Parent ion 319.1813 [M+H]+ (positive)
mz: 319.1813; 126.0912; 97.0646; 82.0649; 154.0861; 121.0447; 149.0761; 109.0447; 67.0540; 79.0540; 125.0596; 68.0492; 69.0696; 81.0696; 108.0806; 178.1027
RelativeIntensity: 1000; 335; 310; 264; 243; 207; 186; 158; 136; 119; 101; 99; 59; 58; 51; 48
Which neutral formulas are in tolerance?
C18H23FN2O2 (-1.0 ppm), C10H25ClF2N6O (-1.9 ppm), C11H20F2N8O (+3.8 ppm); 15 CHNOPSFCl formulas within 5 ppm
Composition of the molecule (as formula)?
C18H23FN2O2
Product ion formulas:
154.0861 C8H12NO2+; 149.0761 C10H10F+; 126.0912 C7H12NO+; 121.0447 C8H6F+; 109.0447 C7H6F+; 97.0646 C6H9O+; 82.0649 C5H8N+; 67.0540 C5H7+
Anyone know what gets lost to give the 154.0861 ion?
C10H12FN
Which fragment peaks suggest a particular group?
109.0447 = fluorobenzyl
Functional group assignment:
amide, secondary amine, benzene ring, pyrrolidine, aryl fluoride
Give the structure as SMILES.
O=C(NCC1(c2ccc(F)cc2)CC1)C12CNCC1CCOC2
Instrument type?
Orbitrap ID-X
Collision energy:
merged NCE 20/30/45/60
